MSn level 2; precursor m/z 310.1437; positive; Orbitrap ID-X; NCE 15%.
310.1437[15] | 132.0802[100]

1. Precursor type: [M+H]+
2. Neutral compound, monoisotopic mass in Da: 309.1365
3. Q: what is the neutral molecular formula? C19H19NO3
4. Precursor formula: C19H20NO3+
5. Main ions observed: 132.0802 C9H10N+
6. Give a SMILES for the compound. O=C(CCN1Cc2ccccc2C1)c1ccc2c(c1)OCCO2
